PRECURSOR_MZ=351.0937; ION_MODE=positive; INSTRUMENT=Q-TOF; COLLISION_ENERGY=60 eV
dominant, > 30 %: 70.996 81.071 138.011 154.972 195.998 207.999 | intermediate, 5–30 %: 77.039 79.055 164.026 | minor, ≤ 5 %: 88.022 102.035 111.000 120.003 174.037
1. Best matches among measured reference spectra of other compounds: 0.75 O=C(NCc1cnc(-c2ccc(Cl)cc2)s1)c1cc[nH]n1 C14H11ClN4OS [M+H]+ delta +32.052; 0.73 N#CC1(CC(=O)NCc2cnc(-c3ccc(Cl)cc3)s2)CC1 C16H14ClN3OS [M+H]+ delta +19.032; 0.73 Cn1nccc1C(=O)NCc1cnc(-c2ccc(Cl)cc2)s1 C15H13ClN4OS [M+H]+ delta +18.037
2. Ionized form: [M+H]+
3. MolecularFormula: C17H19ClN2O2S
4. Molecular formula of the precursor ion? C17H20ClN2O2S+
5. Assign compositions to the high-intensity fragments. 207.999 C10H7ClNS+; 195.998 C9H7ClNS+; 174.037 C10H8NS+; 111.000 C6H4Cl+; 81.071 C6H9+; 79.055 C6H7+; 77.039 C6H5+
6. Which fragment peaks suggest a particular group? 77.039 = phenyl
7. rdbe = 9
8. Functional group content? amide, alcohol, benzene ring, thiazole, aryl chloride
9. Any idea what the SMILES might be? O=C(NCc1cnc(-c2ccc(Cl)cc2)s1)C1CCC(O)CC1
